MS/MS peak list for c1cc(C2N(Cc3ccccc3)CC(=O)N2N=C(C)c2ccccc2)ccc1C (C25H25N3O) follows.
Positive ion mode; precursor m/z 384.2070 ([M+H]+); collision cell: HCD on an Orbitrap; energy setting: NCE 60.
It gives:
strong (>30%): 91.054 [C7H7+]
medium (5-30%): 118.065 [C8H8N+] 120.080 [C8H10N+] 105.070 [C8H9+] 237.139 [C16H17N2+]
weak (<5%): 77.038 [C6H5+] 65.038 95.049
